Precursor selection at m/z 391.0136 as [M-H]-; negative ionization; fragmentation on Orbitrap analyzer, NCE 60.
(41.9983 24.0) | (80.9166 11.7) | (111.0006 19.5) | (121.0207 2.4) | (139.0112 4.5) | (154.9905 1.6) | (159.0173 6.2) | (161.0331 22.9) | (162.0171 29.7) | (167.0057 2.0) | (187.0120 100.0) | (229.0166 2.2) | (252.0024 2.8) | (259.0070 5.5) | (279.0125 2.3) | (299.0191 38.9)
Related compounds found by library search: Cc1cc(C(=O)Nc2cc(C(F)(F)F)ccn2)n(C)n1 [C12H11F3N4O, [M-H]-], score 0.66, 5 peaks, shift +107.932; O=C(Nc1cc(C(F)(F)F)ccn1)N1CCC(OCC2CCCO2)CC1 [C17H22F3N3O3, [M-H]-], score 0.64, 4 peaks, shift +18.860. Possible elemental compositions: C15H12ClF3N2O3S (-0.1 ppm), C9H12Cl2F2N6O5 (-1.4 ppm), C11H10F6N4OS2 (+2.2 ppm), C15H14F2O6S2 (+2.3 ppm); 123 CHNOPSFCl formulas within 5 ppm. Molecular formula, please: C15H12ClF3N2O3S. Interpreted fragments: 111.0006 C6H4Cl-, 41.9983 CNO-. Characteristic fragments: 41.9983 = cyanate. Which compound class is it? Benzene and substituted derivatives / Benzoic acids and derivatives. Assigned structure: O=C(NCCS(=O)(=O)c1ccc(C(F)(F)F)cn1)c1ccc(Cl)cc1.
